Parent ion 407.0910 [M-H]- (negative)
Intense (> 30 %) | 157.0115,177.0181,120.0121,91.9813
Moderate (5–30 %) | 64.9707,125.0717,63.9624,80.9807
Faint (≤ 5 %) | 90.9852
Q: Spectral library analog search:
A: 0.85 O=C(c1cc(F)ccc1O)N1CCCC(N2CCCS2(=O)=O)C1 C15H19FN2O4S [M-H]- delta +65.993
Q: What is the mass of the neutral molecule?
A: 408.0978
Q: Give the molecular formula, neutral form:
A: C19H21FN2O3S2
Q: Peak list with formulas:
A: 177.0181 C10H6FS-, 157.0115 C10H5S-, 125.0717 C6H9N2O-, 120.0121 C3H6NO2S-, 91.9813 CH2NO2S-, 80.9807 C4HS-, 64.9707 HO2S-, 63.9624 O2S-
Q: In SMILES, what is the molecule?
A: c1(-c2ccccc2F)ccc(C(=O)NC(CN2CCCS2(=O)=O)C2CC2)s1
Q: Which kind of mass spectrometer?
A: Bruker timsTOF Pro 2
Q: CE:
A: 60 eV
Q: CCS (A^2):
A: 197.6
